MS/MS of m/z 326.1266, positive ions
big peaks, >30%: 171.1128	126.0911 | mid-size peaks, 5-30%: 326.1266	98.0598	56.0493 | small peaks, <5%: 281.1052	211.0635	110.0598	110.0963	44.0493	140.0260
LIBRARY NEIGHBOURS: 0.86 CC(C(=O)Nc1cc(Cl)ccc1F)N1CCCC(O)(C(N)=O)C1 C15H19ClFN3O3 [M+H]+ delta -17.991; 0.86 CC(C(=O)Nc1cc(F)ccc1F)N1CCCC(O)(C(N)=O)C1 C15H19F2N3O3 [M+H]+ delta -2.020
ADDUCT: [M+H]+
FORMULA: C15H20ClN3O3
FRAGMENTS: 171.1128 C8H15N2O2+; 126.0911 C7H12NO+; 98.0598 C5H8NO+; 56.0493 C3H6N+
GROUPS: amide, alcohol, tertiary amine, benzene ring, piperidine, aryl chloride
SMILES: CC(C(=O)Nc1ccccc1Cl)N1CCC(O)(C(N)=O)CC1
INSTRUMENT: Orbitrap ID-X
COLLISION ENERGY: stepped or merged NCE 20/30/60
